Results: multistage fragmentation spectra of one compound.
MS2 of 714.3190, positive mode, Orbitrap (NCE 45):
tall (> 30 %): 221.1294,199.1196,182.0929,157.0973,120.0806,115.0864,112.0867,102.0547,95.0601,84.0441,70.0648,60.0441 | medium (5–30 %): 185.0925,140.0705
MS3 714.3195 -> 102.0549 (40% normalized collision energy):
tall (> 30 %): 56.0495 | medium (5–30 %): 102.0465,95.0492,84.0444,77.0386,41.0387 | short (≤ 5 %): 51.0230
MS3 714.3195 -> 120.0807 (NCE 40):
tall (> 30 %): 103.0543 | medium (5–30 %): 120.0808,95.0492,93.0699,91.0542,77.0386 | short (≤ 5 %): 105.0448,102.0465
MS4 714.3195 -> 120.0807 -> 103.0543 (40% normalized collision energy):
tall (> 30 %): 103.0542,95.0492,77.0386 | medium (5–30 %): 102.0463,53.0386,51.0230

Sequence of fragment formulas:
C32H44N9O10+ -(C28H36N8O8)-> C4H8NO2+
C32H44N9O10+ -(C24H34N8O10)-> C8H10N+ -(H3N)-> C8H7+
ADDUCT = [M+H]+
FORMULA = C32H43N9O10
NAME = RETF
SMILES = CC(=O)NC(CCCN=C(N)N)C(=O)NC(CCC(=O)O)C(=O)NC(C(=O)NC(Cc1ccccc1)C(=O)Nc1ccc([N+](=O)[O-])cc1)C(C)O
